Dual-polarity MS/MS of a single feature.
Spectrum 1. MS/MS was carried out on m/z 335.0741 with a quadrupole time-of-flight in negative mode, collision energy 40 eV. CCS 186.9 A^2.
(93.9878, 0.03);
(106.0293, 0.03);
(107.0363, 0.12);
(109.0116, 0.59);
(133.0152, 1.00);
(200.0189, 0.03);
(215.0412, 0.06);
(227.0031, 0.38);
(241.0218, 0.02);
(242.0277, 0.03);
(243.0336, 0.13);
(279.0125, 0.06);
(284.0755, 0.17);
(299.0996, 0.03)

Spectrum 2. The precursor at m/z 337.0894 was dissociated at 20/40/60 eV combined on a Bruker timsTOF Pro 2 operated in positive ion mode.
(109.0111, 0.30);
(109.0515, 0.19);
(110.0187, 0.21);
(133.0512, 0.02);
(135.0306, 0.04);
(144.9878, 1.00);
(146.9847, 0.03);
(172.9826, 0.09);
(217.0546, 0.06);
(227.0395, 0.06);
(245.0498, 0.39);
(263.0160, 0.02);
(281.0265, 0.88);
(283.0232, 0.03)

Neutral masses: 336.0814 from 335.0741 as [M-H]-, 336.0821 from 337.0894 as [M+H]+.
Question: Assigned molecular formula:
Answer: C15H17ClN4OS
Question: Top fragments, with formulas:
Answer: from the [M+H]+ precursor, 281.0265 C11H10ClN4OS+, 245.0498 C11H9N4OS+, 144.9878 C6H6ClS+, 110.0187 C6H6S+, 109.0111 C6H5S+
Question: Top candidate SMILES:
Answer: CC(C(=O)Nc1nn(C(C)(C)C)cc1C#N)c1ccc(Cl)s1
